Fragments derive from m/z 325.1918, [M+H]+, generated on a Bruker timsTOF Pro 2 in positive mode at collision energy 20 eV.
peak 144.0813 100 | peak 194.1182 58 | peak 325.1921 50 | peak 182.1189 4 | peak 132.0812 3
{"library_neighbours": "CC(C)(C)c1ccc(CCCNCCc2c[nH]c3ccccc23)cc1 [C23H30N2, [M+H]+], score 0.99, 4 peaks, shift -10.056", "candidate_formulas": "C12H26ClFN6O (+1.4 ppm), C20H24N2O2 (+2.3 ppm), C18H23F3N2 (+9.8 ppm); 27 CHNOPSFCl formulas within 10 ppm", "formula": "C20H24N2O2", "smiles": "Cc1ccc(OCC(O)CNCCc2c[nH]c3ccccc23)cc1"}
